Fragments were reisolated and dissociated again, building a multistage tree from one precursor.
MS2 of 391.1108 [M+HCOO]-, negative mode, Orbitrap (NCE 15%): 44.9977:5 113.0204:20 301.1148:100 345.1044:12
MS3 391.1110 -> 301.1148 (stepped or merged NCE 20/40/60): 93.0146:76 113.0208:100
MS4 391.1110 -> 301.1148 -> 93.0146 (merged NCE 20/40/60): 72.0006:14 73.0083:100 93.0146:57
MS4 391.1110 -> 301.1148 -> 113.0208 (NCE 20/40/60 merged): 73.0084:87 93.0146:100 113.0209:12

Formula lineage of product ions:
C19H17F2N2O5- -(C2H2O4)-> C17H15F2N2O- -(C11H13FN2O)-> C6H2F-
C19H17F2N2O5- -(C2H2O4)-> C17H15F2N2O- -(C11H12N2O)-> C6H3F2-
formula	C18H16F2N2O3
smiles	Cc1ccc(N2CC(CNC(=O)c3c(F)cccc3F)OC2=O)cc1
